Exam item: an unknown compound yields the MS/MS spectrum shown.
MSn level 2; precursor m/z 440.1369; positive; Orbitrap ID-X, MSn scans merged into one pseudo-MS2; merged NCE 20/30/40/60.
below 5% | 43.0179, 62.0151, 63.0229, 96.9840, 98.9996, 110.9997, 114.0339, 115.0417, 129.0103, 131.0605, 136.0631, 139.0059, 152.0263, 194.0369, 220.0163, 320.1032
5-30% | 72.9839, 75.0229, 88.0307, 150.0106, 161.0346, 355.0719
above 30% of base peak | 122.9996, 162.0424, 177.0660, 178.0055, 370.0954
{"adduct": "[M+H]+", "neutral_mass": "439.1299", "precursor_ion": "C23H23ClN3O4+", "fragments": "370.0954 C19H17ClN3O3+; 178.0055 C9H5ClNO+; 177.0660 C9H9N2O2+", "formula": "C23H22ClN3O4", "rdbe": "14", "groups": "amide; lactam; benzene ring; aryl chloride", "smiles": "Cc1onc(-c2ccccc2Cl)c1C(=O)Nc1ccc2c(c1)OCC(C)(C)C(=O)N2C"}
